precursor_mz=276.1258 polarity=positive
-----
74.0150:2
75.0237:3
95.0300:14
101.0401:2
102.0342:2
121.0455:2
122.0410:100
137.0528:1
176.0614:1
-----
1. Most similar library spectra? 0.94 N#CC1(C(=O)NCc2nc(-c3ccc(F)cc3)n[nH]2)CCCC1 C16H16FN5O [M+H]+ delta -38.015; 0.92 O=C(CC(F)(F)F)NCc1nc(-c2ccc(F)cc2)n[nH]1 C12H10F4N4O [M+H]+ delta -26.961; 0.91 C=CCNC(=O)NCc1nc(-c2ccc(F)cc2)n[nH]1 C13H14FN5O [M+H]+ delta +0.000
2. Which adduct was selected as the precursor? [M+H]+
3. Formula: C13H14FN5O
4. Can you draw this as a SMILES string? O=C(NCc1nc(-c2ccc(F)cc2)n[nH]1)NC1CC1
5. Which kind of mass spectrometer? Bruker timsTOF Pro 2
6. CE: 60 eV
7. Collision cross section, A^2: 164.2
